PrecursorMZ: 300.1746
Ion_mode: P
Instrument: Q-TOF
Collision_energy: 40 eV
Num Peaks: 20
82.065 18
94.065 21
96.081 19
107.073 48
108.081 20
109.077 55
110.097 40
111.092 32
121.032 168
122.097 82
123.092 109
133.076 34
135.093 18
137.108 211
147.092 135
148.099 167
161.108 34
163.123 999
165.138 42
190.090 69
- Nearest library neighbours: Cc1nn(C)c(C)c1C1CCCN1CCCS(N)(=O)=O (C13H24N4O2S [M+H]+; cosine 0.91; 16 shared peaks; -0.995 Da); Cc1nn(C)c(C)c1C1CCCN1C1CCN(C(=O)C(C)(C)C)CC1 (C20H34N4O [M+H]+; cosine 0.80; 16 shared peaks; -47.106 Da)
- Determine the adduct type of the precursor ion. [M+H]+
- Formulas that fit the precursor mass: C14H25N3O2S (+1.9 ppm), C19H22FNO (-4.1 ppm), C11H23F2N3O4 (+5.6 ppm), C14H22FN3O3 (+9.4 ppm), C11H27Cl2N5 (+9.9 ppm); 18 CHNOPSFCl formulas within 10 ppm
- Predicted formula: C14H25N3O2S
- Suggested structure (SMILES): Cc1nn(C)c(C)c1C1CCCN1CCCS(C)(=O)=O
